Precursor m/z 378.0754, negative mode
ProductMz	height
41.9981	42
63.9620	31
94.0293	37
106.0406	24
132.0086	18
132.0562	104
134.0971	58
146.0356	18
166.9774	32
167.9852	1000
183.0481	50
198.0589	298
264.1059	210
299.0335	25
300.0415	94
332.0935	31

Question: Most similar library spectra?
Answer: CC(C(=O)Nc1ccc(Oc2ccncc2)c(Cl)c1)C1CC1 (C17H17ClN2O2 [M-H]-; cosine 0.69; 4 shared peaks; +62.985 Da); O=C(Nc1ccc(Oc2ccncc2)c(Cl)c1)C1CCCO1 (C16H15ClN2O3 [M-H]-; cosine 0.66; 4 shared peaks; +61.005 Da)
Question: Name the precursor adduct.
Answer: [M-H]-
Question: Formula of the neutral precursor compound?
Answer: C19H14ClN5O2
Question: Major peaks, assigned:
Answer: 300.0415 C14H9ClN4O2-; 167.9852 C7H3ClNO2-; 132.0562 C7H6N3-; 94.0293 C5H4NO-; 41.9981 CNO-
Question: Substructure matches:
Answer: amide, benzene ring, pyridine, pyrazole, aryl chloride
Question: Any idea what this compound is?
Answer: N-[3-chloro-4-(pyridin-4-yloxy)phenyl]-3-methyl-2H-pyrazolo[3,4-b]pyridine-5-carboxamide
Question: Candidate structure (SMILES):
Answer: Cc1[nH]nc2ncc(C(=O)Nc3ccc(Oc4ccncc4)c(Cl)c3)cc12
Question: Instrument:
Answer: Orbitrap ID-X
Question: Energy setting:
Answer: NCE 60%
